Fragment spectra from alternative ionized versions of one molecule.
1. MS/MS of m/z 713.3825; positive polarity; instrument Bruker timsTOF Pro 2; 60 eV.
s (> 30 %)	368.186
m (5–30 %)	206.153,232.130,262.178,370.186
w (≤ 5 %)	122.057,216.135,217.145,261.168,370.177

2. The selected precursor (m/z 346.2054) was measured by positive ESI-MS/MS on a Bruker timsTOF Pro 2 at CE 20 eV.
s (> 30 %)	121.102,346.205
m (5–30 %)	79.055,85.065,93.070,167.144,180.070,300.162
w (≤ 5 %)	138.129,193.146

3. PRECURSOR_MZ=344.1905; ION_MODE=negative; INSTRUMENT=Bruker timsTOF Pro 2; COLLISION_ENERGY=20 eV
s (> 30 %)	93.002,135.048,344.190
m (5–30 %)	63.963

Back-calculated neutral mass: 345.1966 from 713.3825 as [2M+Na]+; 345.1981 from 346.2054 as [M+H]+; 345.1978 from 344.1905 as [M-H]-.
FORMULA: C17H31NO4S
FRAGMENTS: from the [M-H]- precursor, 135.048 C5H11O2S-; 93.002 C2H5O2S-; 63.963 O2S-
SMILES: CCOC1CC(NC(=O)C(C)S(=O)(=O)C(C)C)C12CCCCC2
